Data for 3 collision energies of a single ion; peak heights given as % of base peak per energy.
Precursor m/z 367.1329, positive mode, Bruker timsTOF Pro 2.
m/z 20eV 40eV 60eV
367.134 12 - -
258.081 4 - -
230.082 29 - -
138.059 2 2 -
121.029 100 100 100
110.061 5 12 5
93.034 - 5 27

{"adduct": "[M+H]+", "fragments": "230.082 C13H12NO3+, 121.029 C7H5O2+, 110.061 C6H8NO+, 93.034 C6H5O+", "formula": "C17H22N2O5S", "smiles": "Cc1noc(C)c1COc1ccc(C(=O)NCCCS(C)(=O)=O)cc1"}
